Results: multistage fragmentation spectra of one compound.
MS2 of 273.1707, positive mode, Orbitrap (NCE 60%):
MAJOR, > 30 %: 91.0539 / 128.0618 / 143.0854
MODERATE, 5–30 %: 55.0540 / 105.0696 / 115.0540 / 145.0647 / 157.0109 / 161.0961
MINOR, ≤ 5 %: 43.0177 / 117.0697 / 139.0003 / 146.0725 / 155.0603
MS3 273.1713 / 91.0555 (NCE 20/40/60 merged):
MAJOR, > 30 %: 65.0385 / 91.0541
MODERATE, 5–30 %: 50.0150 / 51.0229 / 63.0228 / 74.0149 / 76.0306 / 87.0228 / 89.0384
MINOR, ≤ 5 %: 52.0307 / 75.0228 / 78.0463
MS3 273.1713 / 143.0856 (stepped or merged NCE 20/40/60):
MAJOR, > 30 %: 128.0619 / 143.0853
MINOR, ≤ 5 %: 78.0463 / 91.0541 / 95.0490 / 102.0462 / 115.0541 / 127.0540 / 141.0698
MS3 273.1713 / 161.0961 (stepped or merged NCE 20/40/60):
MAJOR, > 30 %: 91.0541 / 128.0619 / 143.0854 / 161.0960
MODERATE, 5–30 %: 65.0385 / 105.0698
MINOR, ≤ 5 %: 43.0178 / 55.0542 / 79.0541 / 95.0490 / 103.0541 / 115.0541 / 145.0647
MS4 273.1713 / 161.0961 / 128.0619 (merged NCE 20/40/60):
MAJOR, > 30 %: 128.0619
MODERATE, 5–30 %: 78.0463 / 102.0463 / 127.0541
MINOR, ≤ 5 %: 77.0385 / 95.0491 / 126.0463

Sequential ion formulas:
C15H21N4O+, minus C4H10N4O gives C11H11+
C15H21N4O+, minus C4H8N4 gives C11H13O+, minus CH5O gives C10H8+
Adduct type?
[M+H]+
Formula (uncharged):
C15H20N4O
Q: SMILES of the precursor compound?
CN(Cc1ncn[nH]1)C(=O)c1ccccc1C(C)(C)C
